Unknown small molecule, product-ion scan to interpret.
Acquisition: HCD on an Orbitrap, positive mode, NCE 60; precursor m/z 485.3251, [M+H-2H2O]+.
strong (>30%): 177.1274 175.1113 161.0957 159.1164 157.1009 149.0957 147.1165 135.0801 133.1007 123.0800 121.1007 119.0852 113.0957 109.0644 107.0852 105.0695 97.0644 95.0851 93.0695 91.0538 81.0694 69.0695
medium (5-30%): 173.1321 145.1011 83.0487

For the [M+H-2H2O]+ case the neutral comes to 485.3251 + 35.0139 = 520.3390 Da.
Candidates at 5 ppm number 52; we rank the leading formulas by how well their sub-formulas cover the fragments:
C24H49N4O6P 0.0 ppm, 100%
C31H49FO3S +0.6 ppm, 100%
C30H48O7 -2.0 ppm, 100%
C28H47F3O5 +2.7 ppm, 100%
C26H44N6O5 +3.1 ppm, 100%
Tied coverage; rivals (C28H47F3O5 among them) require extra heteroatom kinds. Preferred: C30H48O7, -2.0 ppm, RDBE 7.
Interpretation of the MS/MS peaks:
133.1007 C10H13+, loss of C20H32O5
123.0800 C8H11O+, loss of C22H34O4
113.0957 C7H13O+, loss of C23H32O4
107.0852 C8H11+, loss of C22H34O5
95.0851 C7H11+, loss of C23H34O5
91.0538 C7H7+, loss of C23H38O5
69.0695 C5H9+, loss of C25H36O5; prenyl cation
Which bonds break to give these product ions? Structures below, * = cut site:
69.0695 *CCC(*)(C)C
Which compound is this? Cucurbitacin IIb, C30H48O7, SMILES CC(C)(O)CCC(=O)C(C)(O)C1C(O)CC2(C)C3CC=C4C(CC(O)C(O)C4(C)C)C3(C)C(=O)CC12C.
Biosynthetic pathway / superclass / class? Terpenoids > Triterpenoids > Cucurbitane triterpenoids
